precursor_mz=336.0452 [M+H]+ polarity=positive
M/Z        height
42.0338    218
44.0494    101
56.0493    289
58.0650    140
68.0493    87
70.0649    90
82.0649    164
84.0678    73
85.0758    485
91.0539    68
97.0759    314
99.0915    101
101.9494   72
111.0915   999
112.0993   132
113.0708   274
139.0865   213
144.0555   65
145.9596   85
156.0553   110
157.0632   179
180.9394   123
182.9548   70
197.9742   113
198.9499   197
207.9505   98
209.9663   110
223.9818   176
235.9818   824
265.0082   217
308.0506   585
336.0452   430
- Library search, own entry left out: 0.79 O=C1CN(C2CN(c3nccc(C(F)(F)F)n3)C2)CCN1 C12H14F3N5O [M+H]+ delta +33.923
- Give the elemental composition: C13H14BrN5O
- Ion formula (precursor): C13H15BrN5O+
- Which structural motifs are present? lactam, tertiary amine, nitrile, pyridine, piperazine, aryl bromide
- Elucidated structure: N#Cc1cc(Br)cnc1N1CC(N2CCNC(=O)C2)C1
- Which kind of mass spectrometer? Orbitrap ID-X, MSn scans merged into one pseudo-MS2
- CE: stepped or merged NCE 20/30/40/60
